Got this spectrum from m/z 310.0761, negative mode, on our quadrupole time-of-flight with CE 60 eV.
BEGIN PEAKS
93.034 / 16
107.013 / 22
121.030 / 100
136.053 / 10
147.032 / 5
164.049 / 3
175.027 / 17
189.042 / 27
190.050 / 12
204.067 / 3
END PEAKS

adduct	[M-H]-
neutral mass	311.0827
formula	C14H17NO5S
precursor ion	C14H16NO5S-
smiles	COc1ccc(C(=O)NC2(C(=O)O)CCSC2)cc1OC
